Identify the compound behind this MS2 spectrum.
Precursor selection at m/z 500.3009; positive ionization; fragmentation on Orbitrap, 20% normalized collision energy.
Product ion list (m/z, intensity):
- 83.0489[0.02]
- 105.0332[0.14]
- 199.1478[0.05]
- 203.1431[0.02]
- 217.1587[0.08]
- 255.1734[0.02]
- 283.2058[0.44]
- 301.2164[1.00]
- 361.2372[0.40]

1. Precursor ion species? [M+NH4]+
2. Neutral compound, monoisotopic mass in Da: 482.2668
3. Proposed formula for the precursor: C29H42NO6+
4. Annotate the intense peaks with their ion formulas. 361.2372 C22H33O4+, 301.2164 C20H29O2+, 283.2058 C20H27O+, 217.1587 C15H21O+, 199.1478 C15H19+, 105.0332 C7H5O+
5. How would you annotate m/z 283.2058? C20H27O+
6. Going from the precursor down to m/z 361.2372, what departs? C7H9NO2
7. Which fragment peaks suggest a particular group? 105.0332 = benzoyl
8. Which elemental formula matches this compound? C29H38O6
9. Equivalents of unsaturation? 11
10. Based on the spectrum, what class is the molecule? Prenol lipids / Diterpenoids
11. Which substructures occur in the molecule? ester; ketone; alcohol; benzene ring
12. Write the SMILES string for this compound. CC(=O)OC1C(OC(=O)c2ccccc2)C2C(C)(C)CC(=O)CC2(C)C23CCC(C)(C2)C(O)CC13
